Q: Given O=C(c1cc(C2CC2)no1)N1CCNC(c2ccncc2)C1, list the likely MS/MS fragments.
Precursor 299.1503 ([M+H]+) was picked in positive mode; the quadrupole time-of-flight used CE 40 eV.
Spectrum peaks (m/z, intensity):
80.0504 : 100 "C5H6N+"
84.0692 : 27 "C4H8N2+"
106.0658 : 21 "C7H8N+"
108.0451 : 18 "C6H6NO+"
120.0806 : 10 "C8H10N+"
121.0769 : 17 "C7H9N2+"
133.0767 : 12 "C8H9N2+"
147.0927 : 14 "C9H11N2+"
CCS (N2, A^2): 175.8
